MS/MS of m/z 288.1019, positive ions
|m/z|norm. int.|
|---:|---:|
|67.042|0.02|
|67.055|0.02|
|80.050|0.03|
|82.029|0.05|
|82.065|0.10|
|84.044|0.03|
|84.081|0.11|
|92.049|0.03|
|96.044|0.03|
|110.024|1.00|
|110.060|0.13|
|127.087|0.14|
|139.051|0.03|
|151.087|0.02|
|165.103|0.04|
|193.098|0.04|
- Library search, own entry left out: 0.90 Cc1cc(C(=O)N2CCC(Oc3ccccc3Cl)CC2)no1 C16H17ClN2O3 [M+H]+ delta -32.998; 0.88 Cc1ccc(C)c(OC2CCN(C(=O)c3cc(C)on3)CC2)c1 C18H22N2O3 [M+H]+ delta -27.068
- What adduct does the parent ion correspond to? [M+H]+
- Formula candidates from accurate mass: C19H13NO2 (0.0 ppm), C11H15ClFN5O (-1.0 ppm), C11H17N3O4S (+2.3 ppm), C8H16ClF2N5O2 (-5.0 ppm), C10H20Cl2FN3O (-7.4 ppm); 38 CHNOPSFCl formulas within 10 ppm
- Candidate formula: C11H17N3O4S
- Peak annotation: 127.087 C6H11N2O+; 110.060 C6H8NO+; 110.024 C5H4NO2+; 84.081 C5H10N+; 82.065 C5H8N+
- Notable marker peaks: 84.081 = tetrahydropyridinium (piperidine type)
- Substructures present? amide, sulfonamide, piperidine
- Tentative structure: Cc1cc(C(=O)N2CCCC(NS(C)(=O)=O)C2)no1
- Which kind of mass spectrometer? Bruker timsTOF Pro 2
- Energy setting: 40 eV
- Collision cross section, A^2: 159.3
